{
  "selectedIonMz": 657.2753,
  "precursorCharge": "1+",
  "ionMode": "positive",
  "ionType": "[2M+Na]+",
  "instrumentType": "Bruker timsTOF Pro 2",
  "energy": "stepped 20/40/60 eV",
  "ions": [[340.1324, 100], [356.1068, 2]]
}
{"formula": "C18H20FNO3", "fragments": "340.1324 C18H20FNNaO3+"}
